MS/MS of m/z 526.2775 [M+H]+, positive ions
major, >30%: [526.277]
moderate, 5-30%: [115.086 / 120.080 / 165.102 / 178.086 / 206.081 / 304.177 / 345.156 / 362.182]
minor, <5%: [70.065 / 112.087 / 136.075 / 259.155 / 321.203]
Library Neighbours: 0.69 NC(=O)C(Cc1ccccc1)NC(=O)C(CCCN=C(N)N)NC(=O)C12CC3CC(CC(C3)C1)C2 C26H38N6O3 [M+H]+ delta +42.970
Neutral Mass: 525.2700
Candidate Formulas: C26H35N7O5 (+0.5 ppm), C20H40ClF4N5O4 (-0.5 ppm), C26H43N3O4S2 (+1.4 ppm), C29H34F3N5O (-2.5 ppm), C22H43N3O9S (-3.4 ppm); 102 CHNOPSFCl formulas within 5 ppm
Formula: C26H35N7O5
Fragments: 362.182 C17H24N5O4+, 206.081 C11H12NO3+, 178.086 C10H12NO2+
Smiles: CC(=O)NC(Cc1ccc(O)cc1)C(=O)NC(CCCN=C(N)N)C(=O)NC(Cc1ccccc1)C(N)=O
Name: DTP3
Instrument: Orbitrap ID-X
Collision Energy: NCE 20
